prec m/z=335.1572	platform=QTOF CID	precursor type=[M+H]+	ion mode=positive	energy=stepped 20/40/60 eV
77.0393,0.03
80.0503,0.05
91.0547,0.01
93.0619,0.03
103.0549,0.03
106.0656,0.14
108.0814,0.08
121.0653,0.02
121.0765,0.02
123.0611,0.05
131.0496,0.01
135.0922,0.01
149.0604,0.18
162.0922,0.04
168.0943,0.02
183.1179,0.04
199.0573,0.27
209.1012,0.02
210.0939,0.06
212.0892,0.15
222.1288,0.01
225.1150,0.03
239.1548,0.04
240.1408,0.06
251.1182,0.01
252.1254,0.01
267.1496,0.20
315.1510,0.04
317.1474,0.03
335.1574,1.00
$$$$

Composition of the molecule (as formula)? C18H20F2N2O2
Please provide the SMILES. Cc1cc(C(=O)N(C)C(C)c2cccnc2)cc(C)c1OC(F)F
Exam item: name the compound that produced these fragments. 4-(difluoromethoxy)-N,3,5-trimethyl-N-[1-(pyridin-3-yl)ethyl]benzamide
